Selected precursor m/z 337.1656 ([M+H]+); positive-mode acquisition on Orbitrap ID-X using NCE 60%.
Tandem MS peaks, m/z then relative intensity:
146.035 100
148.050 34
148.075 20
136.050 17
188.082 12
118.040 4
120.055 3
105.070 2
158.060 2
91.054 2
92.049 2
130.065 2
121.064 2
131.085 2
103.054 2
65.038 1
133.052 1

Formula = C19H20N4O2
Smiles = CC(C)n1ncc2cc(C(=O)N3CCc4ccc(O)cc4C3)cnc21
